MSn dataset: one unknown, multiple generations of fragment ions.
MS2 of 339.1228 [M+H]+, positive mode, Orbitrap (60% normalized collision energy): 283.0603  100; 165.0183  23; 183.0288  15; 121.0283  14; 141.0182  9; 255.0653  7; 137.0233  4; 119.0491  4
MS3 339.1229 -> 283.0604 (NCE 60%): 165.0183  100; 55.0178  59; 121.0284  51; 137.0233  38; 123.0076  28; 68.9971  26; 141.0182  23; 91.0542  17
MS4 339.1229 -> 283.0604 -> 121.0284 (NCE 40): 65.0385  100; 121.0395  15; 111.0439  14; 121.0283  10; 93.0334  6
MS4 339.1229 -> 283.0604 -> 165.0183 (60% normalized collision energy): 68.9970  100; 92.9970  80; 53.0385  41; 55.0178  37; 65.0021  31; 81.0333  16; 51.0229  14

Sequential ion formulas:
C20H19O5+ -(C4H8)-> C16H11O5+
{"formula": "C20H18O5", "np_class": "Shikimates and Phenylpropanoids; Isoflavonoids; Isoflavones", "smiles": "CC(C)=CCc1c(O)cc2occ(-c3ccc(O)cc3)c(=O)c2c1O", "name": "Wighteone"}
